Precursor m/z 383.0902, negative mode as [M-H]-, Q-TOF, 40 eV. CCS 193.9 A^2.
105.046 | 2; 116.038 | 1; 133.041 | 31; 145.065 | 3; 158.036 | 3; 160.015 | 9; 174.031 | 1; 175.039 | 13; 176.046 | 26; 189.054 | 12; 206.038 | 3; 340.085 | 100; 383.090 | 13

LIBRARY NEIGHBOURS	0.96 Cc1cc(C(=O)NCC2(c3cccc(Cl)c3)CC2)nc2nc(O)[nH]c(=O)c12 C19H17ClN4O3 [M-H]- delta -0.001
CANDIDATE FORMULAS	C19H17ClN4O3 (-3.8 ppm), C14H20ClF3N4OS (-6.2 ppm), C28H13FO (+6.3 ppm); 174 CHNOPSFCl formulas within 10 ppm
FORMULA	C19H17ClN4O3
PRECURSOR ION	C19H16ClN4O3-
FRAGMENTS	176.046 C8H6N3O2-; 160.015 C7H2N3O2-; 158.036 C8H4N3O-
GROUPS	amide; benzene ring; pyridine; pyrimidine; aryl chloride
SMILES	Cc1cc(C(=O)NCC2(c3ccc(Cl)cc3)CC2)nc2nc(O)[nH]c(=O)c12
